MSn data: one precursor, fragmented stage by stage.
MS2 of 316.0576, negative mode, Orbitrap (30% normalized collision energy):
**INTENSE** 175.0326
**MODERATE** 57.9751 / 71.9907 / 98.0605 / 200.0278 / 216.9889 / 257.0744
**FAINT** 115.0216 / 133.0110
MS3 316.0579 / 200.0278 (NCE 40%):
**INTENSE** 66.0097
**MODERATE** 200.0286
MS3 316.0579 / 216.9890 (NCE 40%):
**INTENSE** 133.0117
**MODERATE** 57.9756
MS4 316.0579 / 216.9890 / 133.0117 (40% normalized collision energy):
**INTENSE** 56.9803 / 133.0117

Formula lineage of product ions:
C15H14N3OS2-, minus C5H9NO gives C10H5N2S2-
1. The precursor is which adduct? [M-H]-
2. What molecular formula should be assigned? C15H15N3OS2
3. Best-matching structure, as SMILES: O=C(NC(=S)Nc1nc(-c2ccccc2)cs1)C1CCC1
4. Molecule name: N-[(4-phenyl-1,3-thiazol-2-yl)carbamothioyl]cyclobutanecarboxamide
